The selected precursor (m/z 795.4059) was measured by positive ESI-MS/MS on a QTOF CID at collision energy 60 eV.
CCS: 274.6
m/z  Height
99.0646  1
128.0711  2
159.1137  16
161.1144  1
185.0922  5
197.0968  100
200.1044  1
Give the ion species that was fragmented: [2M+H]+. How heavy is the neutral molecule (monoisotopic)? 397.2002. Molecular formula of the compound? C22H27N3O4. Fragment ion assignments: 197.0968 C14H13O+; 185.0922 C8H13N2O3+; 159.1137 C7H15N2O2+. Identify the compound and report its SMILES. CNC(=O)CC1CN(C(=O)NCc2ccc(-c3cccc(OC)c3)cc2)CC1O.
